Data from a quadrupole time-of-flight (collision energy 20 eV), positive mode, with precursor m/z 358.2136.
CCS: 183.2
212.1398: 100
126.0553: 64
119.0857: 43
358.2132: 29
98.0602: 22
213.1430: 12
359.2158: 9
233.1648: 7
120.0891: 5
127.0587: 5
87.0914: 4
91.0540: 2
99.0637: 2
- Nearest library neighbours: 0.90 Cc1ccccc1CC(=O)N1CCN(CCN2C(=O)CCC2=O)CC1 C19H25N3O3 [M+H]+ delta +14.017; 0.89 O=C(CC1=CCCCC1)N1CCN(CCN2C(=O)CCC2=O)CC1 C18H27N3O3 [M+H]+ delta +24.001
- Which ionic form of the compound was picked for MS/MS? [M+H]+
- Elemental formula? C20H27N3O3
- Formula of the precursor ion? C20H28N3O3+
- Annotation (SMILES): CC(C)(C(=O)N1CCN(C(=O)CN2CCCC2=O)CC1)c1ccccc1
